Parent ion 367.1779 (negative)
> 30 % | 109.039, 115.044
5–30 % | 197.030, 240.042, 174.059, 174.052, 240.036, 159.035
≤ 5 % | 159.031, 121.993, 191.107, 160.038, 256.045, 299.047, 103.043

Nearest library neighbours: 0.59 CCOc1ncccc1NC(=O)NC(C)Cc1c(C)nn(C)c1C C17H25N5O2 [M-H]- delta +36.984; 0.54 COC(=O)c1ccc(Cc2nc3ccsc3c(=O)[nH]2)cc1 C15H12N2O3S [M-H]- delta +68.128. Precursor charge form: [M-H]-. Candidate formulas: C20H24N4O3 (+0.9 ppm), C18H26F2N4S (+1.5 ppm), C10H22F2N10O3 (+2.0 ppm), C13H29N4O6P (+7.3 ppm), C17H28N4O3S (-8.2 ppm); 58 CHNOPSFCl formulas within 10 ppm. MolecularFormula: C20H24N4O3. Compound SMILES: CC(=O)Nc1ccc(CC(=O)N2CCCC(c3noc(C4CC4)n3)C2)cc1. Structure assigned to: N-(4-{2-[3-(5-cyclopropyl-1,2,4-oxadiazol-3-yl)piperidin-1-yl]-2-oxoethyl}phenyl)acetamide. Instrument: Bruker timsTOF Pro 2. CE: 60 eV. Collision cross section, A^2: 186.2.
